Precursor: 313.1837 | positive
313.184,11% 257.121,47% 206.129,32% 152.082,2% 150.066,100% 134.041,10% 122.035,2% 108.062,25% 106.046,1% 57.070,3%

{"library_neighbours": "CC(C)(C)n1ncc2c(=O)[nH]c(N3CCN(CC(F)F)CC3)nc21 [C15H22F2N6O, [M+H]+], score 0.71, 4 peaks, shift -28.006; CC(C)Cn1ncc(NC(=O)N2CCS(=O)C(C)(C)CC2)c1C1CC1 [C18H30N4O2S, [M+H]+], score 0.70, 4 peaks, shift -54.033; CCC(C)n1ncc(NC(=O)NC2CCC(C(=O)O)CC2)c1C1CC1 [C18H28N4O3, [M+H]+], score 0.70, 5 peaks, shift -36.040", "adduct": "[M+H]+", "formula": "C15H22F2N4O", "fragments": "257.121 C11H15F2N4O+, 206.129 C11H16N3O+, 150.066 C7H8N3O+, 134.041 C5H6F2NO+, 108.062 C4H8F2N+", "diagnostic_ions": "57.070 = butyl cation", "smiles": "CCC(C)n1ncc(NC(=O)N2CCC(F)(F)C2)c1C1CC1", "instrument": "Orbitrap ID-X", "collision_energy": "30% (normalized)"}
